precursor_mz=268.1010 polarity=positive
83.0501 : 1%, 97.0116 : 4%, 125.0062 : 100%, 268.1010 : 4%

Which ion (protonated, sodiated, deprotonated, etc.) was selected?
[M+H]+
Give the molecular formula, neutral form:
C13H17NO3S
Fragment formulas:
125.0062 C6H5OS+, 97.0116 C5H5S+
Groups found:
amide, morpholine, thiophene
Molecular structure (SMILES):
Cc1ccc(C(=O)N2CCOCC23CCOC3)s1
Structure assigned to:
6-(5-methylthiophene-2-carbonyl)-2,9-dioxa-6-azaspiro[4.5]decane
Instrument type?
Bruker timsTOF Pro 2
CE:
40 eV
Collision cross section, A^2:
155.3
